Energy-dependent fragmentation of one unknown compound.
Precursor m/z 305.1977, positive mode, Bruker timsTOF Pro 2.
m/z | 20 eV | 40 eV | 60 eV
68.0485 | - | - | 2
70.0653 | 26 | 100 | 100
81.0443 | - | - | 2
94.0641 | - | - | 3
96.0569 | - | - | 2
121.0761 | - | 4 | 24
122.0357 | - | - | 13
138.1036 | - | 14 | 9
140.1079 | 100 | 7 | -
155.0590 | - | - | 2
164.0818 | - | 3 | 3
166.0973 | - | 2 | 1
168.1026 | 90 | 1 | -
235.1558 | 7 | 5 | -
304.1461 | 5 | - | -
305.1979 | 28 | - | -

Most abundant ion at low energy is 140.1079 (C8H14NO+); at high energy it is 70.0653 (C4H8N+).
Which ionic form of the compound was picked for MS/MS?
[M+H]+
Determine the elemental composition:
C16H24N4O2
What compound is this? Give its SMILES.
CC(C)C(=O)N1CCCC1C(=O)Nc1cnn2c1CCCC2
